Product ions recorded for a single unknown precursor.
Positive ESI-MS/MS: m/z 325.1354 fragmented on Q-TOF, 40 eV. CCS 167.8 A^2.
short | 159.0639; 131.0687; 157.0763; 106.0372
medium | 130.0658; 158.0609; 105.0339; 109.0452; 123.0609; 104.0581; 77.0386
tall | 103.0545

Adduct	[M+H]+
Neutral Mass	324.1274
Precursor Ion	C19H18FN2O2+
Fragments	123.0609 C8H8F+; 109.0452 C7H6F+; 103.0545 C8H7+; 77.0386 C6H5+
Diagnostic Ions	109.0452 = fluorobenzyl; 77.0386 = phenyl
Formula	C19H17FN2O2
Rdbe	12
Groups	amide; benzene ring; aryl fluoride
Smiles	O=C(CCc1ccc(F)cc1)NCc1coc(-c2ccccc2)n1
Name	3-(4-fluorophenyl)-N-[(2-phenyl-1,3-oxazol-4-yl)methyl]propanamide
